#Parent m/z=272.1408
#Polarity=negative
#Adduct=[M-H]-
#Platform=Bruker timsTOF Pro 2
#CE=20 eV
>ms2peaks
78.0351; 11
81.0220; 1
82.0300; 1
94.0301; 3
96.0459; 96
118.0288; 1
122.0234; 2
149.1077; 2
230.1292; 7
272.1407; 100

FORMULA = C15H19N3O2
SMILES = CCNCc1cccc(NC(=O)Cc2cc(C)on2)c1
